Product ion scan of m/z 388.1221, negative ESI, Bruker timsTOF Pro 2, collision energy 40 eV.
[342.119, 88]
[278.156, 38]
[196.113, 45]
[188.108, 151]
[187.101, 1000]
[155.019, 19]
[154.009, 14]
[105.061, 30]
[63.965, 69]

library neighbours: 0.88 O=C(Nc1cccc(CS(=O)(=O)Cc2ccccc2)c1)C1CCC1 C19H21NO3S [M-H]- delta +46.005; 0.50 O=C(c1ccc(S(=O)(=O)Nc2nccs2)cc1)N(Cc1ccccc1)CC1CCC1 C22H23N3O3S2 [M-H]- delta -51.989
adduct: [M+HCOO]-
neutral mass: 343.1242
candidate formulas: C19H21NO3S (-0.9 ppm), C11H20ClF2N5O3 (+4.7 ppm), C16H20ClF2N3O (-7.0 ppm); 64 CHNOPSFCl formulas within 10 ppm
formula: C19H21NO3S
fragments: 342.119 C19H20NO3S-, 188.108 C12H14NO-, 187.101 C12H13NO-
smiles: S(=O)(=O)(Cc1ccccc1)Cc1cccc(NC(=O)C2CC2C)c1
